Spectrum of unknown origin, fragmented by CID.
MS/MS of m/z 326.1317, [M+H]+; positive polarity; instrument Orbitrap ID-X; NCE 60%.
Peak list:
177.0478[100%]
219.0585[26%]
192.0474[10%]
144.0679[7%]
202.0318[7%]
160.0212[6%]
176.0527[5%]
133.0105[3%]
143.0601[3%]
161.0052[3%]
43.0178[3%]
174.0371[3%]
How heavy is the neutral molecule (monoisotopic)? 325.1249
Which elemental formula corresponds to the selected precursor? C18H20N3OS+
Annotated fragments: 219.0585 C11H11N2OS+, 202.0318 C11H8NOS+, 177.0478 C9H9N2S+
What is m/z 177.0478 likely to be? C9H9N2S+
Proposed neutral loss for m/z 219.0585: C7H9N
What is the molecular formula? C18H19N3OS
Q: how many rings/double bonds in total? 11
Functional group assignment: aniline nitrogen; benzene ring; thiophene; pyrimidine
Structure, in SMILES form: Cc1ccc(NCc2nc3sc4c(c3c(=O)[nH]2)CCCC4)cc1
